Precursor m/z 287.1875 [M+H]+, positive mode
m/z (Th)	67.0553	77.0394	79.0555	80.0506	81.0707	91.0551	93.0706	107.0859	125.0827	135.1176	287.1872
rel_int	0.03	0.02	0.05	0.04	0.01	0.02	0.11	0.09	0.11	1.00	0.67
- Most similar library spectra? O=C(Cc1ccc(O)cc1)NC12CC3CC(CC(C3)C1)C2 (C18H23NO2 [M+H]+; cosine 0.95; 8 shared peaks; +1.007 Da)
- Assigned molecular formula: C16H22N4O
- Which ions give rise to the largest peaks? 135.1176 C10H15+; 125.0827 C5H9N4+; 107.0859 C8H11+; 93.0706 C7H9+; 79.0555 C6H7+
- Deduced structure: O=C(C1C2CC3CC(C2)CC1C3)N1CCn2nncc2C1
- Which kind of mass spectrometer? Bruker timsTOF Pro 2
- Collision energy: 40 eV
- Collision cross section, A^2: 176.1
